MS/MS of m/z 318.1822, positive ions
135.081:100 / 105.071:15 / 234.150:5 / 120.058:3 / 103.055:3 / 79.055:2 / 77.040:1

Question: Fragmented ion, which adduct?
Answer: [M+H]+
Question: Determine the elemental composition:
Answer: C17H23N3O3
Question: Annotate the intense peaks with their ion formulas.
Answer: 234.150 C14H20NO2+, 135.081 C9H11O+, 120.058 C6H6N3+, 105.071 C8H9+, 103.055 C8H7+
Question: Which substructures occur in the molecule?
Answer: methoxy, tertiary amine, benzene ring, morpholine
Question: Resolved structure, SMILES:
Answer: COc1ccc(CCN2CCOC(C)C2c2nc(C)no2)cc1
Question: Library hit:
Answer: (2R,3S)-4-[2-(4-methoxyphenyl)ethyl]-2-methyl-3-(3-methyl-1,2,4-oxadiazol-5-yl)morpholine
Question: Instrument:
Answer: Bruker timsTOF Pro 2
Question: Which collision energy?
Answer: 40 eV
Question: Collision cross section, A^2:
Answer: 170.3
